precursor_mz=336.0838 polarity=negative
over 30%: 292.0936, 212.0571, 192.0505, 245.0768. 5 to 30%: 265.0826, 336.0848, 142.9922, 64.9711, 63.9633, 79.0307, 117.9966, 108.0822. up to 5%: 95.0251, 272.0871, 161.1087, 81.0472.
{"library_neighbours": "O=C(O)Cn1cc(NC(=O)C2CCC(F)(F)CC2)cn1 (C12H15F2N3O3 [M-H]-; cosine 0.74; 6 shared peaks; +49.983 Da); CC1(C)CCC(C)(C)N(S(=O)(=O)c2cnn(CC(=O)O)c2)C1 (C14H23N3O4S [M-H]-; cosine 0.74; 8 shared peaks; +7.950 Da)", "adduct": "[M-H]-", "neutral_mass": "337.0908", "formula": "C12H17F2N3O4S", "precursor_ion": "C12H16F2N3O4S-", "groups": "carboxylic acid; sulfonamide; piperidine; pyrazole", "smiles": "CC1CN(S(=O)(=O)c2cnn(CC(=O)O)c2)CC(C)C1(F)F", "name": "2-{4-[(4,4-difluoro-3,5-dimethylpiperidin-1-yl)sulfonyl]-1H-pyrazol-1-yl}acetic acid", "instrument": "Bruker timsTOF Pro 2", "collision_energy": "20/40/60 eV combined", "ccs": "169.2"}
